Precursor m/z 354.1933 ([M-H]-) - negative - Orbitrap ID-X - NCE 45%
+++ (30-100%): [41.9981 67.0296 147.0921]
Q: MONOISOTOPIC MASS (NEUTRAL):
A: 355.2008
Q: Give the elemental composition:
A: C19H25N5O2
Q: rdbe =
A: 10
Q: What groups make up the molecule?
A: amide; alcohol; pyrazole; pyrimidine
Q: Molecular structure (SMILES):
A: Cc1nc(C2CC2)nc(C)c1C(=O)NC1CC(Cn2cccn2)CC1O
